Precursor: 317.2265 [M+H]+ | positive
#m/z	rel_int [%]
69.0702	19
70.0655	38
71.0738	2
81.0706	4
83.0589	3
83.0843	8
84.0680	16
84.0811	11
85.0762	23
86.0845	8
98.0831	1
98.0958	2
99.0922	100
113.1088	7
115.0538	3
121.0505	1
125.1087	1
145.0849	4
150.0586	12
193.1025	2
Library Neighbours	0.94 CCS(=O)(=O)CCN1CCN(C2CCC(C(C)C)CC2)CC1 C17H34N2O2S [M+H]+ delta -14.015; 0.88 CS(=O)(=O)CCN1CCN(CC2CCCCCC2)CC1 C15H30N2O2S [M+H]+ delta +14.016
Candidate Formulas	C24H28 (+0.4 ppm), C16H32N2O2S (+2.4 ppm), C21H29FO (-3.2 ppm), C18H33ClO2 (+7.3 ppm), C17H33O3P (+7.9 ppm); 11 CHNOPSFCl formulas within 10 ppm
Formula	C16H32N2O2S
Smiles	CC(C)C1CCC(N2CCN(CCS(C)(=O)=O)CC2)CC1
Instrument	Bruker timsTOF Pro 2
Collision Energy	60 eV
Ccs	173.0
